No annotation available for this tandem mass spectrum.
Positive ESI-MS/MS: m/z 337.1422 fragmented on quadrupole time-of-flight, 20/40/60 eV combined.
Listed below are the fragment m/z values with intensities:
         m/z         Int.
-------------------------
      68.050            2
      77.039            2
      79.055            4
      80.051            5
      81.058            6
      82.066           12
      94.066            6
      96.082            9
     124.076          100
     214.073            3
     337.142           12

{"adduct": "[M+H]+", "neutral_mass": "336.1335", "fragments": "124.076 C7H10NO+; 96.082 C6H10N+; 94.066 C6H8N+; 82.066 C5H8N+; 81.058 C5H7N+; 80.051 C5H6N+; 79.055 C6H7+", "diagnostic_ions": "77.039 = phenyl", "formula": "C17H16N6O2", "rdbe": "13", "smiles": "CC(C)c1cnc(Cn2cnc3c(nnn3-c3ccccc3)c2=O)o1"}
